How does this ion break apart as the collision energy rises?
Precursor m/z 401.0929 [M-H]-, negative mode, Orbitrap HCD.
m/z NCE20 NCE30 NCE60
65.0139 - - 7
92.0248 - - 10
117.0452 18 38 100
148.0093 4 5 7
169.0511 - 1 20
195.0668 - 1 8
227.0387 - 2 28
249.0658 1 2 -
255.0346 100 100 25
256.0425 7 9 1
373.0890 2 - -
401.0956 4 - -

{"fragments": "255.0346 C12H7N4OS-, 227.0387 C11H7N4S-", "formula": "C19H14N8OS", "smiles": "O=c1cc(CSc2nnnn2-c2ccccc2)nc2nc(-c3ccccc3)[nH]n12"}
